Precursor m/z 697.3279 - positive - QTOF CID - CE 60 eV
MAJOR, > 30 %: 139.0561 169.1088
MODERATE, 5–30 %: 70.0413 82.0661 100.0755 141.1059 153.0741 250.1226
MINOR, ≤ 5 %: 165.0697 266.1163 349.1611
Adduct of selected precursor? [2M+H]+
Neutral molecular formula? C17H21FN4O3
MS2 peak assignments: 169.1088 C7H13N4O+; 100.0755 C5H10NO+; 82.0661 C5H8N+
Proposed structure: c1(OC)ccc(CCC(=O)N2CCC(O)(Cn3ccnn3)C2)cc1F
